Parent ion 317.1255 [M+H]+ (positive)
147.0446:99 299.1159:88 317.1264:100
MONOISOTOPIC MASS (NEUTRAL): 316.1172
Molecular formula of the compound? C15H16N4O4
Assign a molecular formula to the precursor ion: C15H17N4O4+
Top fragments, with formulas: 299.1159 C15H15N4O3+; 147.0446 C9H7O2+
Functional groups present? amide; ketone; methoxy; benzene ring
Which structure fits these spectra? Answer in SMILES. COc1nc(CNC(=O)c2ccc(C(C)=O)cc2)nc(OC)n1
Instrument: Orbitrap ID-X
Energy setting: NCE 20%
